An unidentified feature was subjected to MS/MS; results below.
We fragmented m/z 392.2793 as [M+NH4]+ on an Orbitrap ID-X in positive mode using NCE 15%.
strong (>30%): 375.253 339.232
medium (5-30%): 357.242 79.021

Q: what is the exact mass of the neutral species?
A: 374.2457
Q: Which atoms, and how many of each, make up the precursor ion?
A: C23H38NO4+
Q: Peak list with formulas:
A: 375.253 C23H35O4+, 357.242 C23H33O3+, 339.232 C23H31O2+
Q: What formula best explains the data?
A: C23H34O4
Q: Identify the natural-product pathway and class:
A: Terpenoids > Steroids
Q: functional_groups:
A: lactone; alcohol; steroid-type tetracycle
Q: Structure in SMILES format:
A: CC12CCC(O)CC1CCC1C2CCC2(C)C(C3=CC(=O)OC3)CCC12O
Q: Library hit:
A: Uzarigenin
